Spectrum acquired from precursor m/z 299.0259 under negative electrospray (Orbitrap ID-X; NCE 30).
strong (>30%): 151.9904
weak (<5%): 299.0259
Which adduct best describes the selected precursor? [M-H]-. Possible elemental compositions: C12H13ClN2O3S (-1.2 ppm), C9H11ClF2N2O5 (+2.4 ppm), C7H13ClF4N2O2S (+3.1 ppm), C13H8F4N2S (-4.2 ppm); 40 CHNOPSFCl formulas within 5 ppm. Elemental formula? C12H13ClN2O3S. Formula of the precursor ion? C12H12ClN2O3S-. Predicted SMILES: CC(C)(C)C(=O)NS(=O)(=O)c1ccc(C#N)c(Cl)c1.
